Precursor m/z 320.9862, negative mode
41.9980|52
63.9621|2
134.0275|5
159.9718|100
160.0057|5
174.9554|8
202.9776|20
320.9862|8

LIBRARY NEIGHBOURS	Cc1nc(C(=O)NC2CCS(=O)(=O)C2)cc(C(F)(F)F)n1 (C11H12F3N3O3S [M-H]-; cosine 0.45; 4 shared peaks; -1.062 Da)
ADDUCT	[M-H]-
CANDIDATE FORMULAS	C11H5F3O8 (-0.5 ppm), C14H8Cl2F4 (-1.4 ppm), C10HClF2N8O (+1.5 ppm), C11H12Cl2N2O3S (-3.4 ppm); 54 CHNOPSFCl formulas within 5 ppm
FORMULA	C11H12Cl2N2O3S
GROUPS	sulfone, urea, benzene ring, aryl chloride
SMILES	O=C(Nc1ccc(Cl)c(Cl)c1)NC1CCS(=O)(=O)C1
INSTRUMENT	Orbitrap ID-X
COLLISION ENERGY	20% (normalized)
